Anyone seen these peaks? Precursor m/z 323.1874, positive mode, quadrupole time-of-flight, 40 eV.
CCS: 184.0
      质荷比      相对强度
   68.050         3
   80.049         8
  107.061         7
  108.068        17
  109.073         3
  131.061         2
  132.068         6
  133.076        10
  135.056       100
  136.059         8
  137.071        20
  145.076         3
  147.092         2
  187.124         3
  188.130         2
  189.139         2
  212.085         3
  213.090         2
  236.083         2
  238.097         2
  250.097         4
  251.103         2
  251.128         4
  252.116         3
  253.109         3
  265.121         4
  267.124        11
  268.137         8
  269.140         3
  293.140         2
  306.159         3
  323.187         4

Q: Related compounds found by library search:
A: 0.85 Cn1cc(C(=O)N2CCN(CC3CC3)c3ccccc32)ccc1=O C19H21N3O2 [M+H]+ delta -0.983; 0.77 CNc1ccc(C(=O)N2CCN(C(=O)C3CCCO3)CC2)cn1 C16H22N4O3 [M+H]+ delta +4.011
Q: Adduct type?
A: [M+H]+
Q: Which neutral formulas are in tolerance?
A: C19H22N4O (+2.4 ppm), C18H27ClN2O (-3.3 ppm), C16H28F2O2S (+7.2 ppm), C16H26N4OS (-8.1 ppm); 25 CHNOPSFCl formulas within 10 ppm
Q: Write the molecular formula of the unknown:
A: C19H22N4O
Q: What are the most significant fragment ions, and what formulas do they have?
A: 267.124 C15H15N4O+, 137.071 C7H9N2O+, 135.056 C7H7N2O+, 133.076 C8H9N2+, 108.068 C6H8N2+
Q: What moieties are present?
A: amide; aniline nitrogen; benzene ring; pyridine
Q: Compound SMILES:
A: CNc1ccc(C(=O)N2CCN(CC3CC3)c3ccccc32)cn1
